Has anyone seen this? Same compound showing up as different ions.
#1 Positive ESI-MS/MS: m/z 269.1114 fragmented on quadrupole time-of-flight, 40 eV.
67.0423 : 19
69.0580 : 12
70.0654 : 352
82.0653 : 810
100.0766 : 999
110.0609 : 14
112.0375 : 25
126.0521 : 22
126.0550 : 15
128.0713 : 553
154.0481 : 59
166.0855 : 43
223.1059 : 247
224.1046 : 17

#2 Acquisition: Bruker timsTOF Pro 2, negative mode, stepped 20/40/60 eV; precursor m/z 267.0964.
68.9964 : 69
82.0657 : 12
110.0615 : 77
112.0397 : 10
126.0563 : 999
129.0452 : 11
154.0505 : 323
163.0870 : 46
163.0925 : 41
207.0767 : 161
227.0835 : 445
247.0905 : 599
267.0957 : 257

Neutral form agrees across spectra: 268.1041 from 269.1114 as [M+H]+; 268.1037 from 267.0964 as [M-H]-.
- Chemical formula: C10H15F3N2O3
- Fragment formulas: from the [M+H]+ precursor, 223.1059 C9H14F3N2O+, 128.0713 C6H10NO2+, 100.0766 C5H10NO+, 82.0653 C5H8N+, 70.0654 C4H8N+
- Suggested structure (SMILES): CN(CC(F)(F)F)C(=O)CN1CCCC1C(=O)O
